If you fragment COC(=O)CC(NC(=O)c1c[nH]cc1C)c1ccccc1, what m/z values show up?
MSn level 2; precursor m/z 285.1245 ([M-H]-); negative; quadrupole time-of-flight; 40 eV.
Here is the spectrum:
80.0514	100	C5H6N-
105.0458	6	C6H5N2-
123.0563	20	C6H7N2O-
136.0196	2
